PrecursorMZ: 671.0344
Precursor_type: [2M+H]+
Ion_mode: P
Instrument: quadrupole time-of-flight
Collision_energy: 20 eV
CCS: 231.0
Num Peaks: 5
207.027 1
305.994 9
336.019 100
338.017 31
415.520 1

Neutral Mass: 335.0127
Formula: C13H12Cl2FNO4
